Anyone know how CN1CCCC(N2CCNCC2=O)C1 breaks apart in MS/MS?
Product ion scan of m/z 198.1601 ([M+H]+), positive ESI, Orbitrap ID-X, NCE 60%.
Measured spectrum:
Mz: [42.034, 44.049, 55.054, 56.049, 68.049, 70.065, 83.073, 96.080, 98.096]
abundance: [15, 8, 13, 9, 3, 84, 3, 9, 100]
